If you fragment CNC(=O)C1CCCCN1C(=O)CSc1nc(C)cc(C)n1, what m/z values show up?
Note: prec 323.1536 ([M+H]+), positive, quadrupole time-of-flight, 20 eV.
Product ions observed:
# mass	height	ion
143.118	0.05	C7H15N2O+
153.048	0.06	C7H9N2S+
181.043	1.00	C8H9N2OS+
183.040	0.05
264.117	0.08	C13H18N3OS+
292.112	0.37	C14H18N3O2S+
294.111	0.03
Ion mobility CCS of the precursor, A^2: 173.7
